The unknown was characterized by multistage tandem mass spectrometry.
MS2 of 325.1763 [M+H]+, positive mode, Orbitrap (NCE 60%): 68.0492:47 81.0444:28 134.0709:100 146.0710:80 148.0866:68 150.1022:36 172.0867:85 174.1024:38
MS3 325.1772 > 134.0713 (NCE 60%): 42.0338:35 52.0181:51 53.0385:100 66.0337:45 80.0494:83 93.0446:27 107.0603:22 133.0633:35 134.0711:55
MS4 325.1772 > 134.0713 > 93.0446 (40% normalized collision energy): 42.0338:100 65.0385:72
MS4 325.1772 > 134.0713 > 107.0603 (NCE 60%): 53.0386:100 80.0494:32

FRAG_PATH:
C17H21N6O+ -(C10H13N3O)-> C7H8N3+ -(C2H3N)-> C5H5N2+
C17H21N6O+ -(C10H13N3O)-> C7H8N3+ -(CHN)-> C6H7N2+
- Formula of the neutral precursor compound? C17H20N6O
- Putative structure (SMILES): Cc1cc(NCC2CCC(c3nc(C4CC4)n[nH]3)O2)c(C#N)cn1
